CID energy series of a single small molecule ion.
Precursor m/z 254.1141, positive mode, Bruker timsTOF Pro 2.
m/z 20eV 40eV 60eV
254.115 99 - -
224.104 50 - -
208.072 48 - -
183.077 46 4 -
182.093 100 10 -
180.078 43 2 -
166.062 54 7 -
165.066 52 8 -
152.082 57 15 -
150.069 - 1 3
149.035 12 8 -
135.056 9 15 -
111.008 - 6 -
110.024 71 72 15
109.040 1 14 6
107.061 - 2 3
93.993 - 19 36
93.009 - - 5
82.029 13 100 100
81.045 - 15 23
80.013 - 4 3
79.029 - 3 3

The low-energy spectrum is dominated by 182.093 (C8H12N3O2+), the high-energy spectrum by 82.029 (C4H4NO+).
{"adduct": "[M+H]+", "fragments": "224.104 C10H14N3O3+; 208.072 C9H10N3O3+; 183.077 C8H11N2O3+; 182.093 C8H12N3O2+; 180.078 C8H10N3O2+; 166.062 C7H8N3O2+; 165.066 C8H9N2O2+; 152.082 C7H10N3O+", "formula": "C11H15N3O4", "name": "N-(1-acetylazetidin-3-yl)-3-(methoxymethyl)-1,2-oxazole-4-carboxamide", "smiles": "O=C(NC1CN(C(C)=O)C1)c1conc1COC"}
